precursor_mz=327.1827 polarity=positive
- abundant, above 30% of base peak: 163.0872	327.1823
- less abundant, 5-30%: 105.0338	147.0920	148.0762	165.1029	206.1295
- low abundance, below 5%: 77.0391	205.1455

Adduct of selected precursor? [M+H]+. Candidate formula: C18H22N4O2. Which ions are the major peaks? 163.0872 C9H11N2O+, 148.0762 C9H10NO+, 105.0338 C7H5O+. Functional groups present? amide; benzene ring; pyrimidine. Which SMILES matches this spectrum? Cc1ncc(C(=O)NCCNC(=O)c2ccccc2)c(C(C)C)n1. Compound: N-(2-{[2-methyl-4-(propan-2-yl)pyrimidin-5-yl]formamido}ethyl)benzamide. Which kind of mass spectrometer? Bruker timsTOF Pro 2. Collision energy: 20 eV. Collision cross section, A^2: 184.4.
